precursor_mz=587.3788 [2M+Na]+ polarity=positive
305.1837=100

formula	C15H26N2O3
fragments	305.1837 C15H26N2NaO3+
instrument	Bruker timsTOF Pro 2
collision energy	20/40/60 eV combined
ccs	255.0
